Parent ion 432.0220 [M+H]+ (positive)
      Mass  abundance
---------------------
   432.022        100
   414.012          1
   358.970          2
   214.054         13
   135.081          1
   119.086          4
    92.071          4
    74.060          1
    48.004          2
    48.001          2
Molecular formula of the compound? C15H15FIN3O3. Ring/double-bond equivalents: 9. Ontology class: Pyridinecarboxylic acids and derivatives. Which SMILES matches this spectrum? O=C(NCC(O)CO)c1ccncc1Nc1ccc(I)cc1F. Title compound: Pimasertib. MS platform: Orbitrap ID-X. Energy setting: NCE 20.
